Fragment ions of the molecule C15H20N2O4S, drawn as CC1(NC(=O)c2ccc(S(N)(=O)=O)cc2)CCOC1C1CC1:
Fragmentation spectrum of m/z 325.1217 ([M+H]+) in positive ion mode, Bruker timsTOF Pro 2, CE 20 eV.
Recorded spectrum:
high at m/z 125.0968, 325.1220.
mid at m/z 81.0704, 107.0863, 124.1127, 184.0063, 201.0338, 253.0660, 295.1126, 307.1118.
low at m/z 79.0540, 83.0494, 95.0858.
